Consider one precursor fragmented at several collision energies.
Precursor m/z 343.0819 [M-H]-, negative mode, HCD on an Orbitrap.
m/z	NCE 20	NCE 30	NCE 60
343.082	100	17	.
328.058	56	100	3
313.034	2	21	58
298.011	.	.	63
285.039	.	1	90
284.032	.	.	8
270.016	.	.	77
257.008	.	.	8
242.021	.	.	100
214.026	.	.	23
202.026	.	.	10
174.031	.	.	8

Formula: C18H16O7
Np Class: Polyketides > Polycyclic aromatic polyketides
Smiles: COc1cc2c(c(O)c1OC)C(=O)c1c(cc(C)c(O)c1OC)C2=O
Name: Obtusin
